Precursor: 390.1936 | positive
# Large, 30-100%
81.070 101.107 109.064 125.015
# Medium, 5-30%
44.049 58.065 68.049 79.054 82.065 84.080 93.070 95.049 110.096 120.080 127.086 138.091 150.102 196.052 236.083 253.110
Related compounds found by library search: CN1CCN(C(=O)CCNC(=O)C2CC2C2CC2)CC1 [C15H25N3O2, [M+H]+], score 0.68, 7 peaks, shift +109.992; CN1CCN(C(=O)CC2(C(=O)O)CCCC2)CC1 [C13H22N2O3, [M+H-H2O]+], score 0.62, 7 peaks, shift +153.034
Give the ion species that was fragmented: [M+H]+
Formulas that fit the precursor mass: C13H32ClN5O4S (-0.1 ppm), C21H28ClN3O2 (-1.8 ppm), C14H25ClFN9O (+2.2 ppm), C13H30Cl2FN7O (-2.5 ppm), C19H27ClF3N3 (+4.5 ppm); 38 CHNOPSFCl formulas within 5 ppm
Formula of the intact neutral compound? C21H28ClN3O2
For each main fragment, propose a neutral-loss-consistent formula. 196.052 C10H11ClNO+, 127.086 C6H11N2O+, 125.015 C7H6Cl+, 110.096 C7H12N+, 109.064 C7H9O+, 101.107 C5H13N2+, 81.070 C6H9+, 79.054 C6H7+
Can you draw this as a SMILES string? CC1CN(C(=O)C2CC23CCNCC3)CCN1C(=O)Cc1cccc(Cl)c1
Instrument: Orbitrap ID-X
Energy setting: NCE 60%
